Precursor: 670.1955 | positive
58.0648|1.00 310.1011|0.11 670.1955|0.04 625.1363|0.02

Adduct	[M+H]+
Neutral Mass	669.1880
Formula	C35H32FN5O4S2
Fragments	58.0648 C3H8N+
Diagnostic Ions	58.0648 = dimethyliminium
Class	Organoheterocyclic compounds > Tetrahydroisoquinolines
Groups	carboxylic acid, amide, tertiary amine, benzene ring, thiazole, aryl fluoride, alkyne
Smiles	CN(C)CC#Cc1ccc(OCCCc2sc(N3CCc4cccc(C(=O)Nc5nc6ccccc6s5)c4C3)nc2C(=O)O)c(F)c1
Instrument	Orbitrap ID-X
Collision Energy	NCE 20
